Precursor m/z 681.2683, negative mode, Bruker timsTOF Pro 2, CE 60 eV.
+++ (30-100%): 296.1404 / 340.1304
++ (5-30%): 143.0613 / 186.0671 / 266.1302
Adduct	[2M-H]-
Formula	C18H19N3O4
Smiles	O=C(c1cc(-c2ccccc2)[nH]n1)N1CC2COCCC2(C(=O)O)C1
